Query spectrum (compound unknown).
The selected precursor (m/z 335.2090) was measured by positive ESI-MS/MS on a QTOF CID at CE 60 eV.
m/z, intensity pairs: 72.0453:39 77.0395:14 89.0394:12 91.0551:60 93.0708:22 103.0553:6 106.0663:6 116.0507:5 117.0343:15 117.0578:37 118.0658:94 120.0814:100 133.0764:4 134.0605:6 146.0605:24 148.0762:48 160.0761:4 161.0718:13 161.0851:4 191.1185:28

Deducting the [M+H]+ adduct from the precursor gives 335.2090 - 1.0073 = 334.2017 Da.
formula_candidates=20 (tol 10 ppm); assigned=C17H26N4O3; error=+3.7 ppm; rdbe=7
Top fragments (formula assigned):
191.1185 C11H15N2O+, loss of C6H12N2O2
148.0762 C9H10NO+, loss of C8H17N3O2
120.0814 C8H10N+, loss of C9H17N3O3
118.0658 C8H8N+, loss of C9H19N3O3
117.0578 C8H7N+, loss of C9H20N3O3
91.0551 C7H7+, loss of C10H20N4O3
72.0453 C3H6NO+, loss of C14H21N3O2
Substructures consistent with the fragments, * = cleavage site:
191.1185 *CNc1cc(C(=O)N(C)C)ccc1C
120.0814 *CNc1cc(*)ccc1C
118.0658 *CNc1cc(*)ccc1C
117.0578 *CNc1cc(*)ccc1C
The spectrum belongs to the C17H26N4O3 compound c1(C(=O)N(C)C)ccc(C)c(NCC(=O)NC(=O)NC(C)(C)C)c1.
